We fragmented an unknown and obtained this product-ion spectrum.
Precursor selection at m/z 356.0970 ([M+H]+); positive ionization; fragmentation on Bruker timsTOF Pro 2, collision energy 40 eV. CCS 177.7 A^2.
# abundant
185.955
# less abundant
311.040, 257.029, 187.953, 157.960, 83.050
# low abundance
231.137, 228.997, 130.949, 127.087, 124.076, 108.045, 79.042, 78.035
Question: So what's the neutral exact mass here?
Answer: 355.0895
Question: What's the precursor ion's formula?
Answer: C15H23BrN3O2+
Question: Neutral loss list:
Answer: C2H7N (dimethylamine or ethylamine) to 311.040
Question: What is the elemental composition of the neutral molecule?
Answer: C15H22BrN3O2
Question: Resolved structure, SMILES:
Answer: CCN1CCN(C(=O)c2cc(Br)cn2C)CC12CCOC2
